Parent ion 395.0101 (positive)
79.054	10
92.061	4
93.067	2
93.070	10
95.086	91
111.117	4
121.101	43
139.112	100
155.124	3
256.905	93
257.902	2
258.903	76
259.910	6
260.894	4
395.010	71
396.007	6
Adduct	[M+H]+
Formula	C13H19BrN2O3S2
Fragments	259.910 C7H5BrN2S2+, 256.905 C4H6BrN2O2S2+, 139.112 C9H15O+, 121.101 C9H13+, 95.086 C7H11+, 93.070 C7H9+, 92.061 C7H8+, 79.054 C6H7+
Groups	sulfonamide, thiazole, aryl bromide
Smiles	C1COCCC12CCCC2NS(=O)(=O)c1nc(C)c(Br)s1
Instrument	Bruker timsTOF Pro 2
Collision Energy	20 eV
Ccs	172.6
